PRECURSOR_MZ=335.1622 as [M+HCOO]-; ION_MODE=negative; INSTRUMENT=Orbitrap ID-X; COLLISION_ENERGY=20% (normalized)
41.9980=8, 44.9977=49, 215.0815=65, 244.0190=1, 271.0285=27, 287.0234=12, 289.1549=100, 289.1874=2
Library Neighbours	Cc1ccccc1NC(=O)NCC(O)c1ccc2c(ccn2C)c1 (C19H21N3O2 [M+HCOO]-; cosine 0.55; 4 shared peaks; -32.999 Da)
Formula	C16H22N2O3
Fragments	41.9980 CNO-
Name	Boc-d-tryptophanol
Smiles	CC(C)(C)OC(=O)NC(CO)Cc1c[nH]c2ccccc12
